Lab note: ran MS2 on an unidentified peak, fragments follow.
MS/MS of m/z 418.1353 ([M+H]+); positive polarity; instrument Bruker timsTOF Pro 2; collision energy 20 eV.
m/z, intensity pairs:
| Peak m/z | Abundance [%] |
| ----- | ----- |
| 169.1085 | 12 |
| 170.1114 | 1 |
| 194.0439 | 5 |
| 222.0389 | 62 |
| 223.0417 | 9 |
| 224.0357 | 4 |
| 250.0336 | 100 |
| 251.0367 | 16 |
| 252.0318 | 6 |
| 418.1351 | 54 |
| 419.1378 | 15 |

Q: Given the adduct [M+H]+, what is the neutral mass? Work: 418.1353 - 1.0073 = 417.1280 Da.
Elemental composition C19H20FN5O3S (+2.2 ppm, RDBE 12), picked from 175 formulas within 10 ppm.
Fragment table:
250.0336 C12H9FNO2S+, loss of C7H12N4O
222.0389 C11H9FNOS+, loss of C8H12N4O2
194.0439 C10H9FNS+, loss of C9H12N4O3
169.1085 C7H13N4O+, loss of C12H8FNO2S
Fragment-to-structure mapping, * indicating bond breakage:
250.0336 *C(=O)Cn1c(-c2ccc(F)cc2)c(C)sc1=O
222.0389 *Cn1c(-c2ccc(F)cc2)c(C)sc1=O
169.1085 *Nc1ccn(CC(=O)N(C)C)n1
Identified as Cc1sc(=O)n(CC(=O)Nc2ccn(CC(=O)N(C)C)n2)c1-c1ccc(F)cc1 (molecular formula C19H20FN5O3S).
